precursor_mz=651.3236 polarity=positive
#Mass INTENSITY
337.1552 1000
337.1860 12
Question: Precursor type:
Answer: [2M+Na]+
Question: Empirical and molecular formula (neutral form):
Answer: C15H26N2O3S
Question: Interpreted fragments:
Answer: 337.1552 C15H26N2NaO3S+
Question: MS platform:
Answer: Bruker timsTOF Pro 2
Question: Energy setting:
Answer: 20 eV
Question: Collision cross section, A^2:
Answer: 244.2
